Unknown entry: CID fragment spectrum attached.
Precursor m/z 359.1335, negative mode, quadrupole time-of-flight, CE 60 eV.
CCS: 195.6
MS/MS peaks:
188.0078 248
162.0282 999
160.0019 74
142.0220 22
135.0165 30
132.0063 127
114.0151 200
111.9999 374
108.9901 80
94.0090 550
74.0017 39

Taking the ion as [M-H]-, the neutral mass is 359.1335 + 1.0073 = 360.1408 Da.
86 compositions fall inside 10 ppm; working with C15H19F3N4O3 (-0.4 ppm; RDBE 7).
Annotated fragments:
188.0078 C6HF3N3O-, loss of C9H17NO2
162.0282 C5H3F3N3-, loss of C10H15NO3
132.0063 C5HF3N-, loss of C10H17N3O3
114.0151 C5H2F2N-, loss of C10H16FN3O3
111.9999 C5F2N-, loss of C10H18FN3O3
Correct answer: CC1CN(C(=O)Nc2ccc(C(F)(F)F)nn2)CC2(CCOC2C)O1 with formula C15H19F3N4O3
